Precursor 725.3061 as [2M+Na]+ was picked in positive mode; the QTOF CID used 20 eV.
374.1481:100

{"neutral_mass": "351.1583", "formula": "C20H21N3O3"}
